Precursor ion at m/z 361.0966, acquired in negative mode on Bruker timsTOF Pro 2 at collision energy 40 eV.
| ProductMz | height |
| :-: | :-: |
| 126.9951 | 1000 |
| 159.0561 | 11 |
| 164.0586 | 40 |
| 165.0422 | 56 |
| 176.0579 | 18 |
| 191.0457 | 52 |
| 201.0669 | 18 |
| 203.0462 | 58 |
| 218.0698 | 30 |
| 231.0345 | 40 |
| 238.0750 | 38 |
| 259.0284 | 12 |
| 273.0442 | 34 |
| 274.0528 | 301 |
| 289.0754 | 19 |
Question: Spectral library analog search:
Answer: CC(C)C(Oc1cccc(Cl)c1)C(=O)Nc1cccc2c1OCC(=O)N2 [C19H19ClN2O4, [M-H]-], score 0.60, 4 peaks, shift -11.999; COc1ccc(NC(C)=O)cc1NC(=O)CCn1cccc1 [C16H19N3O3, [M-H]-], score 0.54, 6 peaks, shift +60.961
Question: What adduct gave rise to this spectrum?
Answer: [M-H]-
Question: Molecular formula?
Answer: C18H19ClN2O4
Question: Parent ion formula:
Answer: C18H18ClN2O4-
Question: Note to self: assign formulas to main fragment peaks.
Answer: 273.0442 C14H10ClN2O2-, 191.0457 C9H7N2O3-, 164.0586 C8H8N2O2-, 126.9951 C6H4ClO-
Question: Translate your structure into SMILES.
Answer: COc1ccc(NC(C)=O)cc1NC(=O)C(C)Oc1cccc(Cl)c1
